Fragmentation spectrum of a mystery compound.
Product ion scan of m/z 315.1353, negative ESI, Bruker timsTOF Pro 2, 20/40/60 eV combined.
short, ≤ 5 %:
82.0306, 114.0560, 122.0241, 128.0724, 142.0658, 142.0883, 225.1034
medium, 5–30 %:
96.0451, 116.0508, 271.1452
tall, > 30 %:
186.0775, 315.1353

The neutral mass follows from [M-H]- as 315.1353 + 1.0073 = 316.1426 Da.
Formula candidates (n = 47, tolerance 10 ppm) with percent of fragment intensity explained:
C17H20N2O4 +0.9 ppm, 100%
C10H20N8O2S -1.3 ppm, 100%
C14H21FN2O5 -2.8 ppm, 94%
C12H21ClN6O2 +3.6 ppm, 97%
C11H21N6O3P +4.1 ppm, 100%
Coverage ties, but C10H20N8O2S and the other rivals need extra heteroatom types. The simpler C17H20N2O4 is right (+0.9 ppm; RDBE 9).
Annotated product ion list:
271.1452 C16H19N2O2-, loss of carbon dioxide (CO2)
225.1034 C14H13N2O-, loss of C3H6O3
186.0775 C8H12NO4-, loss of C9H7N
142.0658 C10H8N-, loss of C7H11NO4
128.0724 C6H10NO2-, loss of C11H9NO2
122.0241 C6H4NO2-, loss of C11H15NO2
116.0508 C8H6N-, loss of C9H13NO4
96.0451 C5H6NO-, loss of C12H13NO3
Record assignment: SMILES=CCOC1CC1C(=O)NC(Cc1c[nH]c2ccccc12)C(=O)O; formula=C17H20N2O4
